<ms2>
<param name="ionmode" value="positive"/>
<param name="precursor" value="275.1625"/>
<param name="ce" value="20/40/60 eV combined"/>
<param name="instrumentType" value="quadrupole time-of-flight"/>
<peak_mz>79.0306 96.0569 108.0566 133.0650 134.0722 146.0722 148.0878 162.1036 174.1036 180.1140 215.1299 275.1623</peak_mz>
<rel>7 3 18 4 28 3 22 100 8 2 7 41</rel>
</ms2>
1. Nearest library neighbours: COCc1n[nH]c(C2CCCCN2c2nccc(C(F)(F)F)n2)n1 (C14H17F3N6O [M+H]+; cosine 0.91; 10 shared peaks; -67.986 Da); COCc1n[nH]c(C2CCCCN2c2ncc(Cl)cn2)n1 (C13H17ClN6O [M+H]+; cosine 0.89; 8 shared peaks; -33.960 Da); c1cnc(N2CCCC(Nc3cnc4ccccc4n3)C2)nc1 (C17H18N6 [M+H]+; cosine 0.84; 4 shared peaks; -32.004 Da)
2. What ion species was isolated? [M+H]+
3. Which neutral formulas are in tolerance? C12H22F4O2 (-1.3 ppm), C13H18N6O (+3.7 ppm), C18H20F2 (+7.0 ppm), C10H22N6OS (-8.6 ppm); 14 CHNOPSFCl formulas within 10 ppm
4. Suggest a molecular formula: C13H18N6O
5. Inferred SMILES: N1(c2ncccn2)CCCCC1c1nc(COC)n[nH]1
6. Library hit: 2-{2-[3-(methoxymethyl)-1H-1,2,4-triazol-5-yl]piperidin-1-yl}pyrimidine
